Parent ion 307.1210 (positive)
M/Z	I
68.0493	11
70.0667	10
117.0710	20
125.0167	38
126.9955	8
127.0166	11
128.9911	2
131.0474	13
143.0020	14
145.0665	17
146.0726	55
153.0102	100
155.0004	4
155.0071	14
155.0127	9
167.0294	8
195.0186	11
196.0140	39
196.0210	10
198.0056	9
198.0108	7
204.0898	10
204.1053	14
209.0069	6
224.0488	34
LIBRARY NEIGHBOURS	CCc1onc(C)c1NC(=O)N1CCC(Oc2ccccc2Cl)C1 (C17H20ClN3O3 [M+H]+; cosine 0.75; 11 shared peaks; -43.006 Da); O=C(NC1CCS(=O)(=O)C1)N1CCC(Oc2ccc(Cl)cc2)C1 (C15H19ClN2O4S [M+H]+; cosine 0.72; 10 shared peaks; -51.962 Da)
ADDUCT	[M+H-CH3OH]+
FORMULA	C17H23ClN2O3
DIAGNOSTIC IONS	125.0167 = chlorobenzyl; 70.0667 = pyrrolinium (proline/pyrrolidine immonium)
SMILES	COC1(CNC(=O)N2CCC(Oc3ccccc3Cl)C2)CCC1
INSTRUMENT	Bruker timsTOF Pro 2
COLLISION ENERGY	40 eV
CCS	167.7
